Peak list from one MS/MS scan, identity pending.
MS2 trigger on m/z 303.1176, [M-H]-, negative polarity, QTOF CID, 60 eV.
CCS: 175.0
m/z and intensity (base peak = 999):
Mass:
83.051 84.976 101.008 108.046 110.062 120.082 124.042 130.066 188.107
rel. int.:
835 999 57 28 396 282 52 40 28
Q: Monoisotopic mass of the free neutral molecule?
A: 304.1245
Q: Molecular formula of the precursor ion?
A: C16H19N2O2S-
Q: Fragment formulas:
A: 120.082 C8H10N-; 110.062 C6H8NO-; 101.008 C4H5OS-; 84.976 C3HOS-; 83.051 C5H7O-
Q: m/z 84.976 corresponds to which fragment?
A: C3HOS-
Q: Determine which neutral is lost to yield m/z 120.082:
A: C8H9NO2S
Q: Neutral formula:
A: C16H20N2O2S
Q: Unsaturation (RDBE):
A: 8
Q: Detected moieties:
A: amide, thioether, benzene ring
Q: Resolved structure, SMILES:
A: Cc1ccc(NC(=O)C2CSCN2C(=O)C2CC2)c(C)c1
